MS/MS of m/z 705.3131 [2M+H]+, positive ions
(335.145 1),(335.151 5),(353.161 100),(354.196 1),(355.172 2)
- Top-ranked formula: C19H20N4O3
- Detected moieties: amide; alcohol; benzene ring; pyridine; imidazole
- Tentative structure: Cn1c(=O)[nH]c2ncc(-c3cccc(C(=O)NC4CC(C)(O)C4)c3)cc21
- Instrument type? Bruker timsTOF Pro 2
- Which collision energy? 20 eV
- CCS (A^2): 277.5
